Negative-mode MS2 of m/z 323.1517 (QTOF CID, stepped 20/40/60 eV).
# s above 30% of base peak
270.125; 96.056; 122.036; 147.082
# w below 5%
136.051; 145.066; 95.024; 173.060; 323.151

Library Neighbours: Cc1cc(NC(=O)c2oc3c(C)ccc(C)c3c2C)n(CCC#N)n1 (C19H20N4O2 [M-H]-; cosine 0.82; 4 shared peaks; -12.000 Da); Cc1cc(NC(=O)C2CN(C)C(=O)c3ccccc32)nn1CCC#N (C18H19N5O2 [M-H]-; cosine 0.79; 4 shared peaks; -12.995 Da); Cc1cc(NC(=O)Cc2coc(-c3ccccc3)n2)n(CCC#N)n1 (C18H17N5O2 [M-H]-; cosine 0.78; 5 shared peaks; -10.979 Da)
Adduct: [M-H]-
Formula: C18H20N4O2
Precursor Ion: C18H19N4O2-
Smiles: O1c2cc(C)c(C)cc2CC1C(=O)Nc1cc(C)nn1CCC#N
Name: N-[1-(2-cyanoethyl)-3-methyl-1H-pyrazol-5-yl]-5,6-dimethyl-2,3-dihydro-1-benzofuran-2-carboxamide
